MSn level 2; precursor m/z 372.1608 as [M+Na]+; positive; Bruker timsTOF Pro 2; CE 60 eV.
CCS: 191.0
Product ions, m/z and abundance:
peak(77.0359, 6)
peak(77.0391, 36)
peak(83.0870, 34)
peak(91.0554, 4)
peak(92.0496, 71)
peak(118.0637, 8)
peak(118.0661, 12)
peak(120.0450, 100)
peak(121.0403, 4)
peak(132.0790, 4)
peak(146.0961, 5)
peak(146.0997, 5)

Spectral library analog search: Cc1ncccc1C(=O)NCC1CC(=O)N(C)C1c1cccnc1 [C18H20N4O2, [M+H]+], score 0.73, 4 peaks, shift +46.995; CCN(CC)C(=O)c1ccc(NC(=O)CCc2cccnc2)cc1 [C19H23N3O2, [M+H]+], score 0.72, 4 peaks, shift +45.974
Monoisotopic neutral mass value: 349.1712
Which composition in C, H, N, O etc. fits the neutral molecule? C19H27NO3S
Which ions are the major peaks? 120.0450 C7H6NO+, 92.0496 C6H6N+, 77.0391 C6H5+
Substructure-indicative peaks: 77.0391 = phenyl
Anyone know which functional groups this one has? amide, sulfone, benzene ring
Output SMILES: CS(=O)(=O)CC1(CC(=O)N(c2ccccc2)C2CCCCC2)CC1
